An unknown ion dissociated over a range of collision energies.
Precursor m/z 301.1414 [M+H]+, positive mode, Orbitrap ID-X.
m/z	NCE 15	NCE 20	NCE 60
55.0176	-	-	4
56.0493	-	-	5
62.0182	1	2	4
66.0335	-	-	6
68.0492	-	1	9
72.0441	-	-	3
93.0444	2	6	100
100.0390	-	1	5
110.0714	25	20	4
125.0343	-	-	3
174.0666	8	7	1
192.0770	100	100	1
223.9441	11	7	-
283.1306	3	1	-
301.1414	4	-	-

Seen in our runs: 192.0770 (C9H10N3O2+) tops the low-energy scan, 93.0444 (C5H5N2+) tops the high-energy scan.
Question: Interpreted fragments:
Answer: 192.0770 C9H10N3O2+; 110.0714 C5H8N3+; 93.0444 C5H5N2+
Question: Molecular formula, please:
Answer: C14H16N6O2
Question: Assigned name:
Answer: N'1,N'4-bis(1H-pyrrol-2-ylmethylene)succinohydrazide
Question: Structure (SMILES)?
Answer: c1cc[nH]c1C=NNC(=O)CCC(=O)NN=Cc1ccc[nH]1
